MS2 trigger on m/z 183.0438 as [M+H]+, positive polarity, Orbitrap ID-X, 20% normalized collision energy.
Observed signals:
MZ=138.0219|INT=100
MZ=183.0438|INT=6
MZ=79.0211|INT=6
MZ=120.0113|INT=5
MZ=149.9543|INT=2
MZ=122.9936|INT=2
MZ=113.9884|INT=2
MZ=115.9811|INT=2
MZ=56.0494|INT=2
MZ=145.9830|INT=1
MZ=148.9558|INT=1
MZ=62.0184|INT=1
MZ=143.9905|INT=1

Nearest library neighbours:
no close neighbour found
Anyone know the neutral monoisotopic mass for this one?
182.0361
Which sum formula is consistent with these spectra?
C4H10N2O4S
Note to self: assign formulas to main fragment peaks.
138.0219 C3H8NO3S+, 120.0113 C3H6NO2S+
What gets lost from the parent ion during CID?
CH3NO (formamide (or NH3 + CO)) to 138.0219
What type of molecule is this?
Organic sulfonic acids and derivatives / Organosulfonic acids and derivatives
Give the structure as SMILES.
C(N)(=O)CNCCS(=O)(=O)O
